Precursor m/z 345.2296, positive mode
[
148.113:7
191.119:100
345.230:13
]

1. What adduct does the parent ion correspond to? [M+H]+
2. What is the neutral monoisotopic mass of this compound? 344.2212
3. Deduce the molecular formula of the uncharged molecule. C19H28N4O2
4. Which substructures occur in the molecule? lactam; urea; pyridine; piperazine
5. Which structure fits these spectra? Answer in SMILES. Cc1cccnc1C(NC(=O)N1CC(=O)NC2CCCCC21)C(C)C
6. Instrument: Bruker timsTOF Pro 2
7. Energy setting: 20 eV
8. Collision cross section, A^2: 188.8
